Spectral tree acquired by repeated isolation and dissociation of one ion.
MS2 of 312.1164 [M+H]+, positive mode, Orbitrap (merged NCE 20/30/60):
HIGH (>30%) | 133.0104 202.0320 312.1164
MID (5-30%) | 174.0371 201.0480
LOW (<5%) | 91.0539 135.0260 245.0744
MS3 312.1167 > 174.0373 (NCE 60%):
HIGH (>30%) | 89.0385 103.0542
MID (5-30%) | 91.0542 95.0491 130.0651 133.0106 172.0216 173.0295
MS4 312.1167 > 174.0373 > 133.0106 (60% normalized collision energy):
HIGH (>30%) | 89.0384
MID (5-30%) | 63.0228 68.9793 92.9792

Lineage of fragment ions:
C17H18N3OS+ -(C7H10N2O)-> C10H8NS+ -(C2H3N)-> C8H5S+
Identify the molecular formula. C17H17N3OS
SMILES: Cc1nc(-c2ccccc2)c(C(=O)NCCn2cccc2)s1
